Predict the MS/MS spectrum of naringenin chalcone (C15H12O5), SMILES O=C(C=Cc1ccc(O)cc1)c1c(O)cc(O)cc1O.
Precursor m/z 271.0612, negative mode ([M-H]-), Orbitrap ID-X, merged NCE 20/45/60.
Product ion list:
- high [above 30% of base peak]: 271.0602 [C15H11O5-], 151.0034 [C7H3O4-], 119.0499 [C8H7O-]
- mid [5-30%]: 107.0136 [C6H3O2-], 65.0028, 83.0134, 63.0235 [C5H3-], 93.0342 [C6H5O-], 187.0397
- low [below 5%]: 177.0190 [C9H5O4-], 185.0608, 165.0190, 143.0497, 41.0029, 145.0292 [C9H5O2-]
